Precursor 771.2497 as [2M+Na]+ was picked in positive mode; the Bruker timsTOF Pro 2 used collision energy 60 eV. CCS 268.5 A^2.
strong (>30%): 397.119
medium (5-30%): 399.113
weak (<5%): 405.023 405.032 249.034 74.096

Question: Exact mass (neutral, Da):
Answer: 374.1300
Question: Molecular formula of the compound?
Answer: C19H22N2O4S
Question: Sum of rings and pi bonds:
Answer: 10
Question: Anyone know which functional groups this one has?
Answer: amide; sulfone; benzene ring
Question: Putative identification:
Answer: 2-(4-methanesulfonylbenzamido)-N-(2-methylpropyl)benzamide
Question: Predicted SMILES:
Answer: CC(C)CNC(=O)c1ccccc1NC(=O)c1ccc(S(C)(=O)=O)cc1
